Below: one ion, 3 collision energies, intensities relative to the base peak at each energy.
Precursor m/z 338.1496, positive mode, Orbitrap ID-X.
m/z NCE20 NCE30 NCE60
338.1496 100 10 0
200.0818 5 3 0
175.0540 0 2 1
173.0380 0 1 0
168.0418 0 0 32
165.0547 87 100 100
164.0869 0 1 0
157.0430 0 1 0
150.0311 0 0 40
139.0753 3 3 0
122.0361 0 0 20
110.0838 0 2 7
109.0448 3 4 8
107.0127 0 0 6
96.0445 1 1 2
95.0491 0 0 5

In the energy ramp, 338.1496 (C19H20N3O3+) starts as the base peak and 165.0547 (C9H9O3+) ends as it.
Adduct: [M+H]+
Fragments: 165.0547 C9H9O3+, 150.0311 C8H6O3+, 122.0361 C7H6O2+
Formula: C19H19N3O3
Smiles: COc1cccc(OC)c1C(=O)Nc1cnn(-c2ccccc2)c1C
